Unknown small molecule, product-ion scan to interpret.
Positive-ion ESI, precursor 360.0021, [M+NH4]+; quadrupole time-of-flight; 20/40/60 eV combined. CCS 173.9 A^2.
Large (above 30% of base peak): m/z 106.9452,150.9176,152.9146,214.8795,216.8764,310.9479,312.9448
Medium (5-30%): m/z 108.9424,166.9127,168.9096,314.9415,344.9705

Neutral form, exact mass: 341.9666
Formula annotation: C10H12Cl2N2O3S2
RDBE: 5
Identify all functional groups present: methoxy; nitrile; sulfonamide; thiophene; aryl chloride
Report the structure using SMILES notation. N(CCC#N)(CCOC)S(=O)(=O)c1cc(Cl)sc1Cl
